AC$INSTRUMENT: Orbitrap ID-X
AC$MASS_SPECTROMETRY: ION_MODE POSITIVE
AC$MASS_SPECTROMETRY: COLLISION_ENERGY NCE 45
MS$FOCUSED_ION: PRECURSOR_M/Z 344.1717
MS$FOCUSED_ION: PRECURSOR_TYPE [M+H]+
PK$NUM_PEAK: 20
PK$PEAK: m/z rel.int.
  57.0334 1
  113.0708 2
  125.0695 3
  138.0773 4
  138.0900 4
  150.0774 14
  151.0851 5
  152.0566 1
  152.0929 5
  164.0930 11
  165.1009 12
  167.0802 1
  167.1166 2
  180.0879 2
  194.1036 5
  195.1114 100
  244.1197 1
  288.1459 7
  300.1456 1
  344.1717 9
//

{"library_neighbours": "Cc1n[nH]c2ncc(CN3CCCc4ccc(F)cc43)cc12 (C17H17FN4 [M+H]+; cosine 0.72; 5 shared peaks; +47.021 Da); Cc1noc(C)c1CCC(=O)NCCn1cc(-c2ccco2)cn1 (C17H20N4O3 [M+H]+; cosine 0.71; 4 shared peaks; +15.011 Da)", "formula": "C17H21N5O3", "precursor_ion": "C17H22N5O3+", "smiles": "CCC(=O)c1ccc(OCc2nc(N)nc(N3CCOCC3)n2)cc1"}
